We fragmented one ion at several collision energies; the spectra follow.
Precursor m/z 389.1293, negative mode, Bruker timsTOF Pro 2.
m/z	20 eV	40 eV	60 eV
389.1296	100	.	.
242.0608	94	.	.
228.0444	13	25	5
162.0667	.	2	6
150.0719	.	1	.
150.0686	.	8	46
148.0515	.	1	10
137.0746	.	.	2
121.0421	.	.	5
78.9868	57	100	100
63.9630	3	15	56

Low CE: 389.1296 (C18H21N4O4S-) most intense. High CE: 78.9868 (CH3O2S-) most intense.
Q: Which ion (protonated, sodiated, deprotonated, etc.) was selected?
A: [M-H]-
Q: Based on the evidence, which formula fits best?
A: C18H22N4O4S
Q: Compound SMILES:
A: C(C(=O)NCc1ccc(C)cc1)n1cnc2c(c1=O)CCN(S(C)(=O)=O)C2
Q: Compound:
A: 2-{7-methanesulfonyl-4-oxo-3H,4H,5H,6H,7H,8H-pyrido[3,4-d]pyrimidin-3-yl}-N-[(4-methylphenyl)methyl]acetamide
